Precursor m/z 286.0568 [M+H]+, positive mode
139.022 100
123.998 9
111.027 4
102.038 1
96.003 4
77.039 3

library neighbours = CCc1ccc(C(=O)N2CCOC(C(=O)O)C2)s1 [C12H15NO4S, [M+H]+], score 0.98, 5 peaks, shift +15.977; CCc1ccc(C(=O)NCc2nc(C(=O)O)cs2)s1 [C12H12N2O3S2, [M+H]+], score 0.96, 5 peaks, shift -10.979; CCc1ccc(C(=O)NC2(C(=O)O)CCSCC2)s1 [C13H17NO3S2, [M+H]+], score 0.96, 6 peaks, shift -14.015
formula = C12H15NO3S2
smiles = CCc1ccc(C(=O)NC2(C(=O)O)CCSC2)s1
instrument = Bruker timsTOF Pro 2
collision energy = 40 eV
ccs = 160.7
